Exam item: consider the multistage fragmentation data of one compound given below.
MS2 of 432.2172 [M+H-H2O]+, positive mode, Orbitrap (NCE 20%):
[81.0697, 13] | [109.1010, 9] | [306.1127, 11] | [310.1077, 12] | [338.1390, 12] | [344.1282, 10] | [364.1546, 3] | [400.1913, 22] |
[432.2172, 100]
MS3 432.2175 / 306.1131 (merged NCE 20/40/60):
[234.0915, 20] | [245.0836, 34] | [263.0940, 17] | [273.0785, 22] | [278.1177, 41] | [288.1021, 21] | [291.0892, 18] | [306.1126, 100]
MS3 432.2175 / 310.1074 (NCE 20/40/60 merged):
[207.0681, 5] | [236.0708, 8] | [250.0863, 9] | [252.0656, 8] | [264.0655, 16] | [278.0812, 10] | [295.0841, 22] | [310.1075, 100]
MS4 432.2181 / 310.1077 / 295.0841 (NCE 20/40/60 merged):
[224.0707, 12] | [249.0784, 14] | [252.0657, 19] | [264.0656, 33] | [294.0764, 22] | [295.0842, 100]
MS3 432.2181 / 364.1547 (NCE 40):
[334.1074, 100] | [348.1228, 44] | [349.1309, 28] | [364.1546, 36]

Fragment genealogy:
C27H30NO4+, minus C8H14O gives C19H16NO3+
C27H30NO4+, minus C9H14 gives C18H16NO4+, minus CH3 gives C17H13NO4+
C27H30NO4+, minus C5H8 gives C22H22NO4+
FORMULA: C27H31NO5
CLASS: Quinolines and derivatives / Phenylquinolines
SMILES: COc1ccc(C2(O)c3c(ccc4c3OC(C)(CCC=C(C)C)C=C4)NC(=O)C2OC)cc1
